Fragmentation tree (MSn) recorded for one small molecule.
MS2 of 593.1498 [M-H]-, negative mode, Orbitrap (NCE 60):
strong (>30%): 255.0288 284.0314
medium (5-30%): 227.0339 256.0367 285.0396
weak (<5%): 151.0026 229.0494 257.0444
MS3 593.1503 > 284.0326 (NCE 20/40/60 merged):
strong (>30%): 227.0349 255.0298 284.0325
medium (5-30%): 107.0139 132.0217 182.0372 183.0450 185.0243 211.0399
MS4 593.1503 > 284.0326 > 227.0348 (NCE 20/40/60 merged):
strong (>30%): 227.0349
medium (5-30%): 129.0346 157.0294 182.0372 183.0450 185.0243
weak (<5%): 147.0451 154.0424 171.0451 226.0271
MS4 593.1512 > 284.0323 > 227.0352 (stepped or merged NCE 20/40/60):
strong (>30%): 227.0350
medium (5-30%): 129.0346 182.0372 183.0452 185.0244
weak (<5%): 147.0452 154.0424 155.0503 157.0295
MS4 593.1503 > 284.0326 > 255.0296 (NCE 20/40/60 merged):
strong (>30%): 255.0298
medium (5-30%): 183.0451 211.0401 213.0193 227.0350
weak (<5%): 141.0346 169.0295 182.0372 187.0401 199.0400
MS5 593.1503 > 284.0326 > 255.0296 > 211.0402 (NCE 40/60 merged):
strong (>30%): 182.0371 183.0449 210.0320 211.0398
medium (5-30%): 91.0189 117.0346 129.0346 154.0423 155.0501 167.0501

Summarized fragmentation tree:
C27H29O15- -(C12H21O9)-> C15H8O6- -(CHO)-> C14H7O5- -(CO2)-> C13H7O3-
Q: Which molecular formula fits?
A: C27H30O15
Q: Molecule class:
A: Phenylpropanoids and polyketides / Flavonoids
Q: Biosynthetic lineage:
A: Shikimates and Phenylpropanoids > Flavonoids > Flavonols
Q: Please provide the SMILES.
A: CC1OC(Oc2c(-c3ccc(O)cc3)oc3cc(O)cc(O)c3c2=O)C(OC2OC(CO)C(O)C(O)C2O)C(O)C1O
Q: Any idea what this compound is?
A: Kaempferol-3-O-glucosyl(1-2)rhamnoside
Q: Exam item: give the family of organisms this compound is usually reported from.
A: Ginkgoaceae
